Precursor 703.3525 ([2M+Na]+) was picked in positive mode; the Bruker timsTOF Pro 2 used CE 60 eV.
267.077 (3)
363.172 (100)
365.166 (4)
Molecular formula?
C17H28N2O3S
Give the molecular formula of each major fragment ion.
363.172 C17H28N2NaO3S+
What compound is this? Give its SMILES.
C1CC(NS(=O)(=O)CC(=O)NC2C3C4CCC(C4)C23)CCC1C
